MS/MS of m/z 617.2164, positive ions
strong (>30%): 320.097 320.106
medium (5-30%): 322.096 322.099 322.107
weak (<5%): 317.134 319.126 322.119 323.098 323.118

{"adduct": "[2M+Na]+", "formula": "C15H20ClNO3", "precursor_ion": "C30H40Cl2N2NaO6+", "instrument": "Bruker timsTOF Pro 2", "collision_energy": "40 eV", "ccs": "245.4"}
